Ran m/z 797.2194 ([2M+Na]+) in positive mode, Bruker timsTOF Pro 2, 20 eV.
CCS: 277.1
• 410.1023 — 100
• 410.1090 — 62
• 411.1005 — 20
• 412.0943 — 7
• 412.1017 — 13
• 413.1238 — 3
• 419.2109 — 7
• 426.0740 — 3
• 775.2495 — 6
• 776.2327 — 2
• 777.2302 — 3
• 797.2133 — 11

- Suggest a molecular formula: C20H21NO5S
